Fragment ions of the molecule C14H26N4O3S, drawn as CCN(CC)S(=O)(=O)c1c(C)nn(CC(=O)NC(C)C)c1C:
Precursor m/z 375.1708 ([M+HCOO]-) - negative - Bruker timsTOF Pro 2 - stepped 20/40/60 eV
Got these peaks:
5 to 30%: m/z 108.0692 [C6H8N2-] 109.0754 [C6H9N2-] 172.0311 [C6H8N2O2S-] 173.0393 [C6H9N2O2S-]
over 30%: m/z 244.1122 [C10H18N3O2S-] 329.1657 [C14H25N4O3S-]
Collision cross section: 188.4
